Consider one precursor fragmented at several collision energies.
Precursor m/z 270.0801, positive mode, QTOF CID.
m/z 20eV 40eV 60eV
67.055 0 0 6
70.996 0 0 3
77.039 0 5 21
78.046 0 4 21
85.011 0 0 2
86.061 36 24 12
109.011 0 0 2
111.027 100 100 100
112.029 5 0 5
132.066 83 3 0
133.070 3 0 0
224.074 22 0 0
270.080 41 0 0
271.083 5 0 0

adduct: [M+H]+
formula: C12H15NO4S
smiles: Cc1ccc(CC(=O)N2CCOC(C(=O)O)C2)s1
